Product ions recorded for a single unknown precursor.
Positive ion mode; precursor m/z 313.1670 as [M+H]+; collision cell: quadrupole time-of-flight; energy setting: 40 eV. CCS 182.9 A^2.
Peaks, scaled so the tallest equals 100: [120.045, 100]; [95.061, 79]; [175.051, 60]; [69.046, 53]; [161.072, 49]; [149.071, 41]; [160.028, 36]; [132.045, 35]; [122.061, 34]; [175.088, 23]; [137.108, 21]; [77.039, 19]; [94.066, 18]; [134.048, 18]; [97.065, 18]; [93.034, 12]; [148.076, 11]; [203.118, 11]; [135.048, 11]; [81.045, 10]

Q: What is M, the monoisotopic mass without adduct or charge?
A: 312.1586
Q: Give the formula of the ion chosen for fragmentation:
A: C17H21N4O2+
Q: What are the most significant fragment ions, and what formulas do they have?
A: 175.051 C9H7N2O2+, 161.072 C9H9N2O+, 120.045 C7H6NO+, 95.061 C5H7N2+, 69.046 C3H5N2+
Q: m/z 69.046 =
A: C3H5N2+
Q: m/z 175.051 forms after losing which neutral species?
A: C8H14N2
Q: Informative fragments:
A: 77.039 = phenyl
Q: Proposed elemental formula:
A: C17H20N4O2
Q: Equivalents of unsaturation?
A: 10
Q: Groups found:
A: methoxy; benzene ring; imidazole
Q: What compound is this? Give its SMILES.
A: COc1ccccc1-c1noc(C(CC(C)C)n2ccnc2)n1
